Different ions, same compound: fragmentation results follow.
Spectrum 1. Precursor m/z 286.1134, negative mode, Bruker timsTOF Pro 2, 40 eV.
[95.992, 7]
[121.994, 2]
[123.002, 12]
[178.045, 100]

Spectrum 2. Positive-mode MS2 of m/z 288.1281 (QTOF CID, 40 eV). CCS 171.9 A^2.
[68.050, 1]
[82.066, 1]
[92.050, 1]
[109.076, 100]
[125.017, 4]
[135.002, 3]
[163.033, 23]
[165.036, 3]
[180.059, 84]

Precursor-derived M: 287.1207 from 286.1134 as [M-H]-, 287.1208 from 288.1281 as [M+H]+.
Q: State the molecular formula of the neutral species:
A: C14H17N5S
Q: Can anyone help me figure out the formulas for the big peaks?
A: from the [M+H]+ precursor, 180.059 C8H10N3S+; 165.036 C7H7N3S+; 163.033 C8H7N2S+; 135.002 C6H3N2S+; 109.076 C6H9N2+
Q: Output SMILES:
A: CCc1nc(NCc2[nH]nc(C)c2C)c2ccsc2n1
